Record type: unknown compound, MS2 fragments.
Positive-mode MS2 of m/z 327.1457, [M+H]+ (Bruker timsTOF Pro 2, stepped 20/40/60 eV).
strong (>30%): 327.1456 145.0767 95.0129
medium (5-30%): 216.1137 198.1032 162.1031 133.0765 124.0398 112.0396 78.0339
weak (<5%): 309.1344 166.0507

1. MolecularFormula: C17H18N4O3
2. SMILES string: O=C(CCNC(=O)c1ccco1)NCCc1cn2ccccc2n1
